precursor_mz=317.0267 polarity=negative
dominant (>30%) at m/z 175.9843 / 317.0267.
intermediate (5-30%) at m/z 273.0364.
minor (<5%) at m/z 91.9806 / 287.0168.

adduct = [M-H]-
neutral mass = 318.0344
formula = C11H14N2O5S2
rdbe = 6
smiles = CNS(=O)(=O)c1csc(C(=O)N2CCC(C(=O)O)C2)c1
instrument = Bruker timsTOF Pro 2
collision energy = 20 eV
ccs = 186.2
